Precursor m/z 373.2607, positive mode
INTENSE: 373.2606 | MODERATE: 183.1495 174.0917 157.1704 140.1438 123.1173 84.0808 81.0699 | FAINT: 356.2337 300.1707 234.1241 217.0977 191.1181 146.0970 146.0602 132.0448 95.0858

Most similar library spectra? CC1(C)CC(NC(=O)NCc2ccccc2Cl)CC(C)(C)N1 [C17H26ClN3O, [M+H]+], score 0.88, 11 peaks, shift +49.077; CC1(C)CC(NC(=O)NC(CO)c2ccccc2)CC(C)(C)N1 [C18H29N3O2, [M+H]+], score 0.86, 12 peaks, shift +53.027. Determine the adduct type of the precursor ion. [M+H]+. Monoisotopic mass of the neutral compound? 372.2525. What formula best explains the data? C21H32N4O2. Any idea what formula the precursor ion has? C21H33N4O2+. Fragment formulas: 174.0917 C11H12NO+, 157.1704 C9H21N2+, 84.0808 C5H10N+. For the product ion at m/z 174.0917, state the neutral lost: C10H21N3O. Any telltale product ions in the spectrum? 84.0808 = tetrahydropyridinium (piperidine type). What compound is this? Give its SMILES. CC1(C)CC(NC(=O)NCc2cccc(NC(=O)C3CC3)c2)CC(C)(C)N1. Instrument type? Bruker timsTOF Pro 2. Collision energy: stepped 20/40/60 eV. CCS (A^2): 184.7.
